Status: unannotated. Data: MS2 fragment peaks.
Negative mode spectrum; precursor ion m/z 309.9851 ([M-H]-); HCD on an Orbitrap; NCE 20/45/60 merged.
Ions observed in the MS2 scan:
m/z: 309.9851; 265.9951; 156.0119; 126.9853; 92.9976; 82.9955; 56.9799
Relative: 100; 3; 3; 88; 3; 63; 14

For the [M-H]- case the neutral comes to 309.9851 + 1.0073 = 310.9924 Da.
Mass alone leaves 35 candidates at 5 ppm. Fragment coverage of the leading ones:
C12H9NO5S2 +0.5 ppm, 100%
C9H10FNO6S2 -3.2 ppm, 100%
C7H10ClN5O3S2 +3.3 ppm, 100%
Coverage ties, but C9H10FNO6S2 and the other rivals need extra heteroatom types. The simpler C12H9NO5S2 is right (+0.5 ppm; RDBE 9).
Diagnostic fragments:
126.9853 C5H3O2S-, loss of C7H5NO3S
82.9955 C4H3S-, loss of C8H5NO5S
Substructures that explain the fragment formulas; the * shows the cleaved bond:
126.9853 *c1ccc(C(=O)O)s1
82.9955 *c1ccc(*)s1
So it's O=C(O)c1ccc(C(=O)NS(=O)(=O)c2ccccc2)s1, which fits C12H9NO5S2.
